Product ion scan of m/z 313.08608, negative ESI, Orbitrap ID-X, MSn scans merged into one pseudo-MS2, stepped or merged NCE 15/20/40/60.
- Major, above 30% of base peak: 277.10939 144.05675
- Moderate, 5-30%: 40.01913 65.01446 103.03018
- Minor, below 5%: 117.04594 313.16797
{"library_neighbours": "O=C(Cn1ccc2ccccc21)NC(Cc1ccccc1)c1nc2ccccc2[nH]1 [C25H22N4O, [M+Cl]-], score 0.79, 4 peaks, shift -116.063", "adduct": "[M+Cl]-", "neutral_mass": "278.1168", "formula": "C16H14N4O", "fragments": "277.10939 C16H13N4O-, 144.05675 C8H6N3-, 65.01446 C3HN2-, 40.01913 C2H2N-", "neutral_losses": "ClH (hydrogen chloride) to 277.10939", "smiles": "O=C(NCc1ccccc1)c1cc(-c2ccncc2)n[nH]1"}
